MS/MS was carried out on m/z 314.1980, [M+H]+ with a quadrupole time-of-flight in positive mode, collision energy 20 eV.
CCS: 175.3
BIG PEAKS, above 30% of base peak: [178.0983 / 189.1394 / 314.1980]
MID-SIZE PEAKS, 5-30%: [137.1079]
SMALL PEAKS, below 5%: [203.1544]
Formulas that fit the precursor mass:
C9H25ClFN9 (+0.6 ppm), C17H23N5O (+1.5 ppm), C13H28FNO6 (+2.1 ppm), C14H29F2NO2S (+6.4 ppm); 17 CHNOPSFCl formulas within 10 ppm
Top-ranked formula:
C17H23N5O
Assign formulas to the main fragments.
189.1394 C12H17N2+, 178.0983 C9H12N3O+, 137.1079 C8H13N2+
Resolved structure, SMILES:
COc1ccnc(N2CCCC2c2nc3c(n2C)CCCC3)n1
